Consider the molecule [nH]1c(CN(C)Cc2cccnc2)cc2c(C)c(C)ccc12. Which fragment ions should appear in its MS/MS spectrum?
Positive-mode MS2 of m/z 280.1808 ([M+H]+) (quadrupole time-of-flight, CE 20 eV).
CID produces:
280.1814,0.19
237.1396,0.40
187.1234,1.00
158.0970,0.63
146.0964,0.03
135.0925,0.20
94.0656,0.51
92.0496,0.04
